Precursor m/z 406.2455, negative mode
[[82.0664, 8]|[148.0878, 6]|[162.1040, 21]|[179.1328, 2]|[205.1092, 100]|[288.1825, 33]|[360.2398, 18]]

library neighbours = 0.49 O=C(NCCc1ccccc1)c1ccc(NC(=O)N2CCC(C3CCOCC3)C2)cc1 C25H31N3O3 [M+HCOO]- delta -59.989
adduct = [M+HCOO]-
formula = C19H31N5O2
groups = urea, piperidine
smiles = CC(C)c1nnc2n1CC(NC(=O)N1CCCC(OC3CCC3)C1)CC2
instrument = Bruker timsTOF Pro 2
collision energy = 40 eV
ccs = 205.2
